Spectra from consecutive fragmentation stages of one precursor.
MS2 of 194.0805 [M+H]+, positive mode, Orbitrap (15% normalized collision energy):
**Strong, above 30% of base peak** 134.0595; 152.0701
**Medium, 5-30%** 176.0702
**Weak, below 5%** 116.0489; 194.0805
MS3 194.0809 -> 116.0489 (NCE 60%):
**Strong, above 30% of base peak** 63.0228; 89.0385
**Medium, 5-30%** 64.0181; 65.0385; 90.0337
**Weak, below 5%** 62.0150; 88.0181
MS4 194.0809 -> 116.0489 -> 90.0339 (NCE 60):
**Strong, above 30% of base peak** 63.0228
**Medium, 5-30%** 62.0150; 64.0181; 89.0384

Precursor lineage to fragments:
C10H12NO3+ -(C2H6O3)-> C8H6N+ -(C2H2)-> C6H4N+
Formula	C10H11NO3
Name	2-[acetyl(methyl)amino]benzoic acid
Smiles	CC(=O)N(C)c1ccccc1C(=O)O
